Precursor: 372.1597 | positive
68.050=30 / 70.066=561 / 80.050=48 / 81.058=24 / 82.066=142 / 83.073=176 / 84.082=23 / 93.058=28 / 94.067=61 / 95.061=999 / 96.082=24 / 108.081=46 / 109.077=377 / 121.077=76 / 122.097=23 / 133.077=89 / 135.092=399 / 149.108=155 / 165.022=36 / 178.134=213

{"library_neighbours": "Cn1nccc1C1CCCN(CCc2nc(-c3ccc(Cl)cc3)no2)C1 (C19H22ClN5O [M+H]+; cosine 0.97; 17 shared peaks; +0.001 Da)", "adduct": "[M+H]+", "formula": "C19H22ClN5O", "smiles": "Cn1nccc1C1CCCN(CCc2nc(-c3cccc(Cl)c3)no2)C1", "instrument": "Bruker timsTOF Pro 2", "collision_energy": "60 eV", "ccs": "190.5"}
